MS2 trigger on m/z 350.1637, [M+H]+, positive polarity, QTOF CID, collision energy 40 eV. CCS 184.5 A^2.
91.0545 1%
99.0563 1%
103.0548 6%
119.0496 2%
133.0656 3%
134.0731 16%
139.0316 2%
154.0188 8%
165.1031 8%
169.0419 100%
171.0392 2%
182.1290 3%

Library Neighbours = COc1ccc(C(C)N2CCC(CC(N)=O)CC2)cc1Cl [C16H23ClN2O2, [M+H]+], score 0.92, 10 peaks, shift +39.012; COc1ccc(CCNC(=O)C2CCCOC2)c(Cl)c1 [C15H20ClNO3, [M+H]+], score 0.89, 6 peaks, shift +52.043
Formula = C18H24ClN3O2
Precursor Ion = C18H25ClN3O2+
Fragments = 169.0419 C9H10ClO+; 165.1031 C9H13N2O+; 103.0548 C8H7+
Groups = methoxy, secondary amine, benzene ring, aryl chloride
Smiles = COc1ccc(C(C)NC2CCC(Cc3nnc(C)o3)C2)cc1Cl
